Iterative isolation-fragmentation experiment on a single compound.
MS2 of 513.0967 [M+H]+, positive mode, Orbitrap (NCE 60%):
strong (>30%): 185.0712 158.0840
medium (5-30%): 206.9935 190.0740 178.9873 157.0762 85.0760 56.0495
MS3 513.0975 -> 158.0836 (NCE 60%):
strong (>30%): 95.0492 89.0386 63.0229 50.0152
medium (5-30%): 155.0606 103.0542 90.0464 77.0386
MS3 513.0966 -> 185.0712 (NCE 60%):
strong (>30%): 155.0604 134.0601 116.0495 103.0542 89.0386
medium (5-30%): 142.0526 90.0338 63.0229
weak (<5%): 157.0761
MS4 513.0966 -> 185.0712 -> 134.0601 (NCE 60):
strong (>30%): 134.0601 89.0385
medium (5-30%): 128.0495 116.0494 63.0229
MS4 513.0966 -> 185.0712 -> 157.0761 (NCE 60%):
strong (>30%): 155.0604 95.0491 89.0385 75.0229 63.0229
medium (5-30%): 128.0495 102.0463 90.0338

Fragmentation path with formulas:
C22H21ClF3N4O3S+ -(C12H11ClF3N2O3S)-> C10H10N2+
C22H21ClF3N4O3S+ -(C11H12ClF3N2O2S)-> C11H9N2O+ -(C3HN)-> C8H8NO+
C22H21ClF3N4O3S+ -(C11H12ClF3N2O2S)-> C11H9N2O+ -(CO)-> C10H9N2+
formula: C22H20ClF3N4O3S
smiles: Cc1ccnn1-c1ccc(C(=O)N2CCN(S(=O)(=O)c3ccc(Cl)c(C(F)(F)F)c3)CC2)cc1
name: Smurf1-IN-A01
